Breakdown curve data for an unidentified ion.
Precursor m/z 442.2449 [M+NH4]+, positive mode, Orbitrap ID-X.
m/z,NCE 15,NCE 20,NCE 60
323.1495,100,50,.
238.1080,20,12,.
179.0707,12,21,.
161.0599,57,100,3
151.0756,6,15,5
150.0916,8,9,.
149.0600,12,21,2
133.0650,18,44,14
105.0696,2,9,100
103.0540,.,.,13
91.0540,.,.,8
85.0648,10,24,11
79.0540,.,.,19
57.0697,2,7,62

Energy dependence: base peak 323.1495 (C17H23O6+) at low CE -> 105.0696 (C8H9+) at high CE.
1. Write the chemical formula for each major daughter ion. 323.1495 C17H23O6+; 179.0707 C10H11O3+; 161.0599 C10H9O2+; 151.0756 C9H11O2+; 149.0600 C9H9O2+; 133.0650 C9H9O+; 105.0696 C8H9+; 103.0540 C8H7+
2. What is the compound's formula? C22H32O8
3. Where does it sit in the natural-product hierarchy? Terpenoids > Monoterpenoids
4. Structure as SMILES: CC(=O)OC1CC2C(COC(=O)CC(C)C)=COC(OC(=O)CC(C)C)C2C12CO2
5. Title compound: Didrovaltrate
6. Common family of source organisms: Caprifoliaceae
